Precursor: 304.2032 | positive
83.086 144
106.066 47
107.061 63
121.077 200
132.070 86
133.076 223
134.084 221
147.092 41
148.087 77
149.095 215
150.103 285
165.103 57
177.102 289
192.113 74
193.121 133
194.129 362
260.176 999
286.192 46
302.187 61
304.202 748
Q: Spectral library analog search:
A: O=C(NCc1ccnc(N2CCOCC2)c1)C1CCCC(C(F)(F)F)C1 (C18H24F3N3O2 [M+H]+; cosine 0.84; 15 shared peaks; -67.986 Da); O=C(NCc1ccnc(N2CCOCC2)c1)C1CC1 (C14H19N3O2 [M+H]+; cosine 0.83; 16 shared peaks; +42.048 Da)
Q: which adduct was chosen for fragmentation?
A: [M+H]+
Q: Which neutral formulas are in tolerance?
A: C15H30NO3P (-1.3 ppm), C17H25N3O2 (+4.1 ppm), C12H26ClN7 (+6.9 ppm), C12H23F2N7 (-7.8 ppm), C10H22FN9O (+9.2 ppm); 12 CHNOPSFCl formulas within 10 ppm
Q: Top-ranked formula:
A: C17H25N3O2
Q: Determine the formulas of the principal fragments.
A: 260.176 C15H22N3O+; 194.129 C10H16N3O+; 177.102 C10H13N2O+; 150.103 C8H12N3+; 134.084 C8H10N2+; 133.076 C8H9N2+; 121.077 C7H9N2+; 83.086 C6H11+
Q: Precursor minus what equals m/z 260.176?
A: C2H4O
Q: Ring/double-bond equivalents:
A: 7
Q: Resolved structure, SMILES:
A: O=C(CC1CCCC1)NCc1ccnc(N2CCOCC2)c1
Q: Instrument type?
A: Bruker timsTOF Pro 2
Q: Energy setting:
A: 40 eV
